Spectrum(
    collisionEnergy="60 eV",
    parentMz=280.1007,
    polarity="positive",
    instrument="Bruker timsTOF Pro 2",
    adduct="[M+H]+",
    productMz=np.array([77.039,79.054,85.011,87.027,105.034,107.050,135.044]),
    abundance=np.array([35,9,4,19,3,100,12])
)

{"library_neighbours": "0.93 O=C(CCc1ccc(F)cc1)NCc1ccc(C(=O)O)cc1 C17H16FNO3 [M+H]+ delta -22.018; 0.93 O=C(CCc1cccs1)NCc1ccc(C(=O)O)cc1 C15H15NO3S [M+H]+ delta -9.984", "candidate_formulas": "C14H17NO3S (+1.8 ppm), C9H12F3N5O2 (-3.2 ppm), C13H20Cl2FN (-8.1 ppm), C6H16ClF2N5O3 (+8.8 ppm); 24 CHNOPSFCl formulas within 10 ppm", "formula": "C14H17NO3S", "diagnostic_ions": "105.034 = benzoyl, 77.039 = phenyl", "smiles": "CN(Cc1ccc(C(=O)O)cc1)C(=O)C1CCSC1", "name": "4-{[N-methyl-1-(thiolan-3-yl)formamido]methyl}benzoic acid"}
